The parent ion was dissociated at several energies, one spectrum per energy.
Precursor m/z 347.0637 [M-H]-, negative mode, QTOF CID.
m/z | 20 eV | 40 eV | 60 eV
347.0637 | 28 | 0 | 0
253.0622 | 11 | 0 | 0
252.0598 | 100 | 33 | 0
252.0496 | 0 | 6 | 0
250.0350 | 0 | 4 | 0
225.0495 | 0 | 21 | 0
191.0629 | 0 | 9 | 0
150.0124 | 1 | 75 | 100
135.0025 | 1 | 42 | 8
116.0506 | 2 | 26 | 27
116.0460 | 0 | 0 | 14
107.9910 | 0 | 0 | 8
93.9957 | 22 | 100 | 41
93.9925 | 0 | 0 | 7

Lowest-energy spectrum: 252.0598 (C14H10N3S-) on top. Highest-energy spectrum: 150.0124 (C6H4N3S-) on top.
Which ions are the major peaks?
252.0598 C14H10N3S-; 225.0495 C13H9N2S-; 150.0124 C6H4N3S-; 135.0025 C6H3N2S-; 116.0506 C8H6N-; 93.9957 CH4NO2S-
Neutral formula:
C15H16N4O2S2
Connectivity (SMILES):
CNS(=O)(=O)Cc1ccccc1CNc1ncnc2ccsc12
